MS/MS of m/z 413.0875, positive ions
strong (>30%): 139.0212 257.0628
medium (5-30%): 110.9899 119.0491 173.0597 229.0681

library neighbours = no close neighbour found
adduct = [M+H]+
neutral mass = 412.0803
formula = C22H20O4S2
precursor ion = C22H21O4S2+
name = 1-(4-methylphenyl)-2-[(4-methylphenyl)sulfonyl]-4-(3-thienyl)-1,4-butanedione
smiles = Cc1ccc(C(=O)C(CC(=O)c2ccsc2)S(=O)(=O)c2ccc(C)cc2)cc1
instrument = Orbitrap ID-X
collision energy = NCE 15%
